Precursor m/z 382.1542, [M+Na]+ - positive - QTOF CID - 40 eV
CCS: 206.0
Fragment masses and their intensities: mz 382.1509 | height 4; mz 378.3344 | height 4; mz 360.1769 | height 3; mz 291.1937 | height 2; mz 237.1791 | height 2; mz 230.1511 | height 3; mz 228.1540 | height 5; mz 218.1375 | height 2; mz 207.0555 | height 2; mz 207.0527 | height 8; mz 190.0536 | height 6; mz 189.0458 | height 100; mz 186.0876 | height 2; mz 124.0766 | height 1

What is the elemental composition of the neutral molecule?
C19H22FN3O3
Annotation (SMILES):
O=C(COC(=O)c1cnn(-c2ccccc2F)c1)NC1CCCCCC1
